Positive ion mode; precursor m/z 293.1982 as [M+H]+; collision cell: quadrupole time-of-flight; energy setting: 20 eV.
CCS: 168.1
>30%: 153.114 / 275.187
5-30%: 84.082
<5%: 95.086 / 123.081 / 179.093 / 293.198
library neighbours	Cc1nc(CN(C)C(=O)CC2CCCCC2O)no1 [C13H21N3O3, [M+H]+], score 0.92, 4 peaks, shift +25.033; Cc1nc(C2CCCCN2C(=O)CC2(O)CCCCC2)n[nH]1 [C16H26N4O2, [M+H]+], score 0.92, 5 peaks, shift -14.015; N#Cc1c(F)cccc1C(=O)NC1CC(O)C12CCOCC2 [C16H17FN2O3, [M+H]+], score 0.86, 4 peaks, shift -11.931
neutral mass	292.1899
candidate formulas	C15H24N4O2 (+3.4 ppm), C10H25ClN8 (+6.3 ppm), C12H28N4O2S (-8.1 ppm), C8H21FN10O (+8.7 ppm); 11 CHNOPSFCl formulas within 10 ppm
formula	C15H24N4O2
fragments	275.187 C15H23N4O+; 179.093 C8H11N4O+; 153.114 C7H13N4+; 84.082 C5H10N+
neutral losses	H2O (water) to 275.187
diagnostic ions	84.082 = tetrahydropyridinium (piperidine type)
smiles	O=C(CC1(O)CCCCC1)N1CCCCC1c1nc[nH]n1
